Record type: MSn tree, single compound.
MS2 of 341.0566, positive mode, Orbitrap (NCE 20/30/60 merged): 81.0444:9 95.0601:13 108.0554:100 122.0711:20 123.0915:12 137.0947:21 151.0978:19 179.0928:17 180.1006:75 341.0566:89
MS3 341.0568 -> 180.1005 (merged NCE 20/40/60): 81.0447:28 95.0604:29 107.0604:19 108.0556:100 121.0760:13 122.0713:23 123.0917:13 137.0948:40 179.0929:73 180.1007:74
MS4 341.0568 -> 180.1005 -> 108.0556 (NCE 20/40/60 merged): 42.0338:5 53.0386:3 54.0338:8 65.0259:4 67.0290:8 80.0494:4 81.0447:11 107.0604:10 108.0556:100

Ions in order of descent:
C14H15Cl2N4O2+ -(C6H3Cl2O)-> C8H12N4O+ -(C3H6NO)-> C5H6N3+
Identify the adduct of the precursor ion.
[M+H]+
From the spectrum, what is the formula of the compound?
C14H14Cl2N4O2
Connectivity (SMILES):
CC(Oc1cc(Cl)ccc1Cl)C(=O)NN=Cc1ccnn1C
Identity:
2-(2,5-dichlorophenoxy)-N'-[(E)-(1-methyl-1H-pyrazol-5-yl)methylidene]propanehydrazide
